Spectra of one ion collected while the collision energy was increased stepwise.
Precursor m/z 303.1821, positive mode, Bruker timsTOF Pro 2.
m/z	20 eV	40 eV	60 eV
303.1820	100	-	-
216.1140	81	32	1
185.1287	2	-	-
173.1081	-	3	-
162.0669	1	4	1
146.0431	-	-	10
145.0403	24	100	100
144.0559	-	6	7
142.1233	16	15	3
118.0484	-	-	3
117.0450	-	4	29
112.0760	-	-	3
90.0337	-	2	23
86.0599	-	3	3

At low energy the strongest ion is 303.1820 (C16H23N4O2+), but at high energy 145.0403 (C8H5N2O+) outgrows it.
1. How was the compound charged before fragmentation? [M+H]+
2. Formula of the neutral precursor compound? C16H22N4O2
3. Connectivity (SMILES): CC(C)(CN1CCOCC1)NC(=O)c1cnn2ccccc12
4. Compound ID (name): N-[2-methyl-1-(morpholin-4-yl)propan-2-yl]pyrazolo[1,5-a]pyridine-3-carboxamide
